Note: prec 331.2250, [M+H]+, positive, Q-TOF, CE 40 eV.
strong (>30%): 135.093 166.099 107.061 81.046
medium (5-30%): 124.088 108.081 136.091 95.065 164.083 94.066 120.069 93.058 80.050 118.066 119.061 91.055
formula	C17H26N6O
smiles	Cc1n[nH]c(C2CCOC2CN(C)Cc2ccnn2CC2CC2)n1
